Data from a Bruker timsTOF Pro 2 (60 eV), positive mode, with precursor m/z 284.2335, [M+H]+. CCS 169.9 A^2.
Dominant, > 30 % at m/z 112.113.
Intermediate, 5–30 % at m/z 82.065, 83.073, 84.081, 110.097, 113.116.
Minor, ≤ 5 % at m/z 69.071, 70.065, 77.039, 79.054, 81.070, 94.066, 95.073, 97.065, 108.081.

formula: C15H29N3O2
smiles: CN1CCC(CN(C)C(=O)NCCC2CCCO2)CC1
